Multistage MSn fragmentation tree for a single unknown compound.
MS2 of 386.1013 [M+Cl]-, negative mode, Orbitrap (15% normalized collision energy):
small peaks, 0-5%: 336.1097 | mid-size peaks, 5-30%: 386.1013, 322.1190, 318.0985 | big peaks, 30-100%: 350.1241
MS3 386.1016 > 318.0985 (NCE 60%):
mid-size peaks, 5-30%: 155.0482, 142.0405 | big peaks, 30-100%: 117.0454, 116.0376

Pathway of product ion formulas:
C18H17ClN5O3- -(CH5ClO)-> C17H12N5O2-
- Determine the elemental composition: C18H17N5O3
- Structure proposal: COC(=O)C(Cc1ccccc1)NC(=O)c1cccc(-n2cnnn2)c1
